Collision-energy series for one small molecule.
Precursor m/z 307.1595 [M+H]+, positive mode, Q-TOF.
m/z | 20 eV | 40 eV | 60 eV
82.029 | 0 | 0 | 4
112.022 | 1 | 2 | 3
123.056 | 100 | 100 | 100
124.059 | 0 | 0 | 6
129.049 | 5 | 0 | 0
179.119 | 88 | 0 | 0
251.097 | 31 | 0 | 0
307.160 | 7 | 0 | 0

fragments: 251.097 C11H15N4OS+; 179.119 C10H15N2O+; 123.056 C6H7N2O+
formula: C15H22N4OS
smiles: Cc1csc(CNC(=O)c2c(C)nn(C(C)(C)C)c2C)n1
